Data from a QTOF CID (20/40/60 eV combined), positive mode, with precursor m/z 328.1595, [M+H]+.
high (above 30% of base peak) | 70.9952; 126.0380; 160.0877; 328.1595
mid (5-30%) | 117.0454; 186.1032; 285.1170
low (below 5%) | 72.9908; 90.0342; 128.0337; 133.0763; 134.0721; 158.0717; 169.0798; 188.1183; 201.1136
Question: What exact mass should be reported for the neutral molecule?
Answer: 327.1518
Question: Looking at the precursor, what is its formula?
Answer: C17H22N5S+
Question: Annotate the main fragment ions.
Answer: 186.1032 C11H12N3+; 160.0877 C9H10N3+; 126.0380 C6H8NS+
Question: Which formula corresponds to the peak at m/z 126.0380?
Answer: C6H8NS+
Question: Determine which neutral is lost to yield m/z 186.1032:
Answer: C6H10N2S
Question: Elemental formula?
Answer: C17H21N5S
Question: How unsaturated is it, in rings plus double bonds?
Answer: 10
Question: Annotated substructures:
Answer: tertiary amine, aniline nitrogen, nitrile, pyridine, piperazine, thiazole
Question: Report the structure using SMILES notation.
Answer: CCc1nc(CN2CCN(c3cc(C#N)cc(C)n3)CC2)cs1
